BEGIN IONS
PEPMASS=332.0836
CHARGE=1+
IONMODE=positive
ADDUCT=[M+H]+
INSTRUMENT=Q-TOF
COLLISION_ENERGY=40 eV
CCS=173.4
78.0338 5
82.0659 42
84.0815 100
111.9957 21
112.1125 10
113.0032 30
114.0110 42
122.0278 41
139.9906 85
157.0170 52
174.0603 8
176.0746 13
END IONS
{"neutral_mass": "331.0757", "formula": "C13H18ClN3O3S", "fragments": "157.0170 C6H6ClN2O+; 122.0278 C3H8NO2S+; 114.0110 C5H5ClN+; 84.0815 C5H10N+; 82.0659 C5H8N+", "diagnostic_ions": "84.0815 = tetrahydropyridinium (piperidine type)", "smiles": "CCS(=O)(=O)N1CCC(NC(=O)c2ccncc2Cl)CC1"}
